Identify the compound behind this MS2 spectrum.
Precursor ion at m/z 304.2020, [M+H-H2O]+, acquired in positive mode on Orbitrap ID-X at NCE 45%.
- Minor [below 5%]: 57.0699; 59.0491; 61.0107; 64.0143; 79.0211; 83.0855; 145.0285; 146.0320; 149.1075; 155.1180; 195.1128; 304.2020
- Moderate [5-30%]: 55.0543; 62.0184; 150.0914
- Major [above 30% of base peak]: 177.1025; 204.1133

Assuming [M+H-H2O]+, what neutral mass results? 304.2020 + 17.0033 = 321.2053 Da.
7 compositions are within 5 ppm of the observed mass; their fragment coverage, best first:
C17H27N3O3 +0.1 ppm, 93%
C12H28ClN7O +2.8 ppm, 53%
C10H24FN9O2 +4.9 ppm, 48%
Best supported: C17H27N3O3, mass error +0.1 ppm, RDBE 6.
Fragment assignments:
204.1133 C11H14N3O+, loss of C6H12O
177.1025 C10H13N2O+, loss of C7H13NO
83.0855 C6H11+, loss of C11H15N3O2
55.0543 C4H7+, loss of C13H19N3O2
Likely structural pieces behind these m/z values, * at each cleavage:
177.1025 *Cn1nc2c(cc1=O)CCCCC2
83.0855 *CC(*)C(C)CC
55.0543 *C(C)CC
What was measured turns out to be CCC(C)C(CO)NC(=O)Cn1nc2c(cc1=O)CCCCC2, i.e. C17H27N3O3.
Without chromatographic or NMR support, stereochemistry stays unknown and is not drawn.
